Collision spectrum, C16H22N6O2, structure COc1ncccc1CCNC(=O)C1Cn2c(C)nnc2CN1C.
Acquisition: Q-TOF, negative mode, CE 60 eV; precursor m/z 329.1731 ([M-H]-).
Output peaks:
95.049	999
107.037	958
117.048	64
123.066	77
123.068	64
125.083	149
151.101	113
